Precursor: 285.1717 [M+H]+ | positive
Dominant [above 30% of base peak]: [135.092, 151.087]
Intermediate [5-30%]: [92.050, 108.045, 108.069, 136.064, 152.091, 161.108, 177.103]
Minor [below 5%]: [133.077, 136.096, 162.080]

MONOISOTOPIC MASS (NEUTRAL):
284.1637
Formula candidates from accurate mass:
C16H20N4O (+2.5 ppm), C12H25FO6 (+3.2 ppm), C14H25N2O2P (-3.3 ppm), C16H28S2 (+4.2 ppm), C11H20F4N4 (+7.1 ppm); 16 CHNOPSFCl formulas within 10 ppm
Suggest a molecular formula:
C16H20N4O
Fragment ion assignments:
177.103 C10H13N2O+; 161.108 C10H13N2+; 151.087 C8H11N2O+; 136.064 C7H8N2O+; 135.092 C8H11N2+; 108.069 C6H8N2+; 108.045 C6H6NO+; 92.050 C6H6N+
Anyone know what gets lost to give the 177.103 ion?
C6H8N2
Inferred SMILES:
COc1ccnc(N2CCN(c3cccc(C)n3)CC2)c1
MS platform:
Bruker timsTOF Pro 2
Energy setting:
40 eV
Collision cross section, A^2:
169.7
